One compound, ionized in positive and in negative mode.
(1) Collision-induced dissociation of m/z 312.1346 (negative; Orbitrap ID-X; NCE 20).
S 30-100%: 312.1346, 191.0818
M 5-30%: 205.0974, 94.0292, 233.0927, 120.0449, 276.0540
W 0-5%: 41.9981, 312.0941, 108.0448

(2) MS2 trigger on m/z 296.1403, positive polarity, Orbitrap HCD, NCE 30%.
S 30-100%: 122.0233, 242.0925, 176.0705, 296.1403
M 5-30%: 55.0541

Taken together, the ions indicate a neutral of 313.1419 from 312.1346 as [M-H]-, 313.1436 from 296.1403 as [M+H-H2O]+.
1. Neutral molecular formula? C17H19N3O3
2. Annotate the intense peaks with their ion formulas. from the [M-H]- precursor, 233.0927 C12H13N2O3-, 205.0974 C11H13N2O2-, 191.0818 C10H11N2O2-, 120.0449 C7H6NO-, 94.0292 C5H4NO-
3. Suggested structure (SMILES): OC(CNC(=O)c1ccnc(OCC2CC2)c1)c1ccccn1
